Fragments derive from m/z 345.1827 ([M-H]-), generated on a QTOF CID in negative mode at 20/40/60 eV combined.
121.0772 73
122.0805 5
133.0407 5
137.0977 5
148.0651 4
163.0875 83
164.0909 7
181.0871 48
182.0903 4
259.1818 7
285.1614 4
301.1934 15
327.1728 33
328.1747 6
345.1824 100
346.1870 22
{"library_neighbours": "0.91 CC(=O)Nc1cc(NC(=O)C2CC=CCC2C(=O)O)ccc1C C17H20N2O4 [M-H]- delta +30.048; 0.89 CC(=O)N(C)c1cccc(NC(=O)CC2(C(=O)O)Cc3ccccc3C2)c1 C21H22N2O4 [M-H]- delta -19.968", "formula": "C19H26N2O4", "precursor_ion": "C19H25N2O4-", "smiles": "CC(=O)Nc1cc(NC(=O)CC2(C(=O)O)CCCCCC2)ccc1C"}
